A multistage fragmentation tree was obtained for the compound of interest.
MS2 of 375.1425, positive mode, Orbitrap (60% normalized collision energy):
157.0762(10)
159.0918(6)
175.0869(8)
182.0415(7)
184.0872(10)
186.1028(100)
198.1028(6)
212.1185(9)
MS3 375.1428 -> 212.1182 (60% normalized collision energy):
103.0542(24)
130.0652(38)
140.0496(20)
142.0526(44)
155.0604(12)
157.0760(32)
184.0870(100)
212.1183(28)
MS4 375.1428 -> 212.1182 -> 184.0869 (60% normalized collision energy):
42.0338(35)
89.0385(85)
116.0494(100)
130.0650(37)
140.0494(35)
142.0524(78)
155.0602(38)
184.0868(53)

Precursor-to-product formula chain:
C19H18F3N4O+ -(C6H4F3NO)-> C13H14N3+ -(C2H4)-> C11H10N3+
What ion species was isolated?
[M+H]+
Empirical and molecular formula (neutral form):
C19H17F3N4O
Putative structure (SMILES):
FC(F)(F)c1cc(OC2CN(c3nc4c(cc3C#N)CCCC4)C2)ccn1
